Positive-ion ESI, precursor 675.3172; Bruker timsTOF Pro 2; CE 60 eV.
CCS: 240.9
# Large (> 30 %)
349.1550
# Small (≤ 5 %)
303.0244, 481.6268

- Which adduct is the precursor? [2M+Na]+
- Anyone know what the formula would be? C19H22N2O3
